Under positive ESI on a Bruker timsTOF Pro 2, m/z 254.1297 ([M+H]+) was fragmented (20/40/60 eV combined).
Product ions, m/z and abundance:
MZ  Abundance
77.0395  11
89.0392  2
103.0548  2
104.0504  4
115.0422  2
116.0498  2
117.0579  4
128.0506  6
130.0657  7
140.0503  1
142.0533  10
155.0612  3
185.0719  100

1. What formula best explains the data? C15H15N3O
2. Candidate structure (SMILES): C#CCN(C)C(=O)c1nn(-c2ccccc2)cc1C
3. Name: N,4-dimethyl-1-phenyl-N-(prop-2-yn-1-yl)-1H-pyrazole-3-carboxamide
